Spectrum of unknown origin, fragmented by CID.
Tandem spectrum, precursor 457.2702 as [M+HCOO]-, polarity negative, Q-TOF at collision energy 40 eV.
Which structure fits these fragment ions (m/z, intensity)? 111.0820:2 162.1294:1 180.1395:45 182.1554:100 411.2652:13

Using [M+HCOO]-, the arithmetic 457.2702 - 44.9982 gives 412.2720 Da for M.
10 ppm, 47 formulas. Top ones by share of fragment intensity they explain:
C25H36N2O3 -1.4 ppm, 100%
C21H32N8O +5.1 ppm, 100%
C21H40N4S2 +6.2 ppm, 100%
Candidates C25H36N2O3 and C21H32N8O explain the spectrum equally; C25H36N2O3 is correct (-1.4 ppm, RDBE 9).
Fragment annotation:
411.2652 C25H35N2O3-, loss of formic acid from the adduct (CH2O2)
182.1554 C11H20NO-, loss of C15H17NO4
180.1395 C11H18NO-, loss of C15H19NO4
Result: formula C25H36N2O3, SMILES CC1CCC(O)C(C2CCCN2C(=O)C(=O)NC2CCCC(c3ccccc3)C2)C1
